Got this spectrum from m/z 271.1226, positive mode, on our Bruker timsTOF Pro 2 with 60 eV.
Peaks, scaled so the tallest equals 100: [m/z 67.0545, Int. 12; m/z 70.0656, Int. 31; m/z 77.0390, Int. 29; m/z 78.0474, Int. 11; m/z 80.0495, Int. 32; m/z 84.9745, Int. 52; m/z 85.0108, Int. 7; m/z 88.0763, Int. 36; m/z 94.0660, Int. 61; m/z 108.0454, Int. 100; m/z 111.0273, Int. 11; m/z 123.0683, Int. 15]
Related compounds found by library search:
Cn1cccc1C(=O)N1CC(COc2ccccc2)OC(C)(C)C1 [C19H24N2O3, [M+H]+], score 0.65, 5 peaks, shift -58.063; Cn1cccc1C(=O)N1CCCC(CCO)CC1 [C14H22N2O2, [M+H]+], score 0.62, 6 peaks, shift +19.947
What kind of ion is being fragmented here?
[M+H]+
Q: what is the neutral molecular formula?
C11H18N4O2S
Structure, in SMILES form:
CC(C)(CNC(=O)c1cnns1)N1CCOCC1
